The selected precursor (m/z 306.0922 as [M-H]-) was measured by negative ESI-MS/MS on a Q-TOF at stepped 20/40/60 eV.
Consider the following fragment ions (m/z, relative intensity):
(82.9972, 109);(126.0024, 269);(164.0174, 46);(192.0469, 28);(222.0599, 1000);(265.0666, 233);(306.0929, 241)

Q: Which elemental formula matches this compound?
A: C14H17N3O3S
Q: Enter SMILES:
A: Cc1noc(C(NC(=O)c2ccsc2)C2CCOCC2)n1
